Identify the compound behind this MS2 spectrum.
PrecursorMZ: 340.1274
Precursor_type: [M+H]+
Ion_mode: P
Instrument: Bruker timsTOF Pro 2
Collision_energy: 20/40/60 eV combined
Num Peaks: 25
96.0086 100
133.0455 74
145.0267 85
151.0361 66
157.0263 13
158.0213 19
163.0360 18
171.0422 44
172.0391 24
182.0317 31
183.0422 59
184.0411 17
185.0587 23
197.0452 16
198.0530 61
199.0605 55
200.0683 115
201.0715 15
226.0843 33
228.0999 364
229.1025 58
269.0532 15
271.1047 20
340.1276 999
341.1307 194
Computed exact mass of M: 339.1195. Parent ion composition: C16H17F3N3O2+. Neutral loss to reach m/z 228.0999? C4H4N2O2. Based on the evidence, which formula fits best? C16H16F3N3O2. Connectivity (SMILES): CCN1CCC(NC(=O)c2ccon2)C1c1cc(F)c(F)c(F)c1. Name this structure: N-[1-ethyl-2-(3,4,5-trifluorophenyl)pyrrolidin-3-yl]-1,2-oxazole-3-carboxamide.
